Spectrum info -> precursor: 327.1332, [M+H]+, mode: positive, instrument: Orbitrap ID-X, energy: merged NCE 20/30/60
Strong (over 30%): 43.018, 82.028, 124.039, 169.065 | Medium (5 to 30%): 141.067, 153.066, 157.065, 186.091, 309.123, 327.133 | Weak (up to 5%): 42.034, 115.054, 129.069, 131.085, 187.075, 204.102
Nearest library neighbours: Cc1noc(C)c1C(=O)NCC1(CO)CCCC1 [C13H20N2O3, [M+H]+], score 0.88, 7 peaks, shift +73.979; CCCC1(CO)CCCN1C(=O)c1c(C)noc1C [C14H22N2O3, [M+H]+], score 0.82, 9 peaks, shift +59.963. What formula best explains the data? C18H18N2O4. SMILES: Cc1noc(C)c1C(=O)N1CCC2(CC1)OC(=O)c1ccccc12.
